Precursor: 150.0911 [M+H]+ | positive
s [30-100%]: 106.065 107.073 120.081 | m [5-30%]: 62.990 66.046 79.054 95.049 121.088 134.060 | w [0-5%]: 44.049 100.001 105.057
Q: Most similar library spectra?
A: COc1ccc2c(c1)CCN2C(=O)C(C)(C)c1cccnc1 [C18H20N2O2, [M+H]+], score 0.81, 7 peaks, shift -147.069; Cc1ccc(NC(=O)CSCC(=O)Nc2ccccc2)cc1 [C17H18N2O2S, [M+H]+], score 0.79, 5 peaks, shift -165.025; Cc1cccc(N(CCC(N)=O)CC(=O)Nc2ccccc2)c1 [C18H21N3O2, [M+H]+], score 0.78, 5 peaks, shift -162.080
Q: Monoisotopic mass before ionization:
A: 149.0841
Q: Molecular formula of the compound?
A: C9H11NO
Q: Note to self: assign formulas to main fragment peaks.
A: 134.060 C8H8NO+; 121.088 C8H11N+; 120.081 C8H10N+; 107.073 C7H9N+; 106.065 C7H8N+; 105.057 C7H7N+; 79.054 C6H7+; 44.049 C2H6N+
Q: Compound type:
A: Benzenoids > Benzene and substituted derivatives > Benzoyl derivatives
Q: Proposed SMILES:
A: CN(C)c1ccc(C=O)cc1
Q: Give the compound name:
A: 4-(DIMETHYLAMINO)BENZALDEHYDE
Q: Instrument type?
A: Orbitrap ID-X
Q: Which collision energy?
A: NCE 60%
